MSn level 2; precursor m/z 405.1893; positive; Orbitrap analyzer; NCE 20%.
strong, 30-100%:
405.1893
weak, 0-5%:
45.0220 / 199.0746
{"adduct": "[M+H]+", "formula": "C21H23F3N4O", "smiles": "O=C(NC1CCN(c2cc3c(nn2)CCCC3)CC1)c1cccc(C(F)(F)F)c1"}
